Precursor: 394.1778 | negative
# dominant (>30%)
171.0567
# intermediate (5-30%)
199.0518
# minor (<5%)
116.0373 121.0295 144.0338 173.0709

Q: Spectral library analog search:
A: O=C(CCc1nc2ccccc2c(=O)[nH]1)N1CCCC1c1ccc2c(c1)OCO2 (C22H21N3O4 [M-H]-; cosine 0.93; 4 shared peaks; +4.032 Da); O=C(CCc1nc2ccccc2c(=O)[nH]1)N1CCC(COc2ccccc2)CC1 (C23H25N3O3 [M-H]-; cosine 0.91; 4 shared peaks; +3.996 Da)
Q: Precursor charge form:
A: [M-H]-
Q: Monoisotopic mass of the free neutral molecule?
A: 395.1845
Q: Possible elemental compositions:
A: C22H25N3O4 (+1.4 ppm), C14H30Cl2F3N5 (+5.2 ppm), C13H28F3N3O7 (-7.2 ppm), C19H35ClFNS2 (-8.3 ppm); 82 CHNOPSFCl formulas within 10 ppm
Q: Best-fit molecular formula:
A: C22H25N3O4
Q: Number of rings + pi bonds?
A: 12
Q: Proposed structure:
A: COc1ccc(CCN(C)C(=O)CCc2nc3ccccc3c(=O)[nH]2)cc1OC
Q: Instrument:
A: Bruker timsTOF Pro 2
Q: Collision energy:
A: 60 eV
Q: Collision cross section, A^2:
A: 196.4
